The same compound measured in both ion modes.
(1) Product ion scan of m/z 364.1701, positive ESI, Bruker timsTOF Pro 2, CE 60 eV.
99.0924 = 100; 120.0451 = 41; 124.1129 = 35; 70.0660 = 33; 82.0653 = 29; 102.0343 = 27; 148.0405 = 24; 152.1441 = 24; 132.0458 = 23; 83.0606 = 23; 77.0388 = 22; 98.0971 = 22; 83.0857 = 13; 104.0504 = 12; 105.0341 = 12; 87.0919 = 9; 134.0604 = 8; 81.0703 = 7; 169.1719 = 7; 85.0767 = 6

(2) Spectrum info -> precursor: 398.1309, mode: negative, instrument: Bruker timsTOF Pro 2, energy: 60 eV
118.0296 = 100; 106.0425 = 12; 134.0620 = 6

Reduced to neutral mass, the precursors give 363.1628 from 364.1701 as [M+H]+; 363.1615 from 398.1309 as [M+Cl]-.
formula	C18H25N3O3S
fragments	from the [M+H]+ precursor, 124.1129 C8H14N+; 120.0451 C7H6NO+; 99.0924 C5H11N2+; 82.0653 C5H8N+; 70.0660 C4H8N+
smiles	O=S(=O)(Cc1noc2ccccc12)NC1CCN(CC2CCCC2)C1
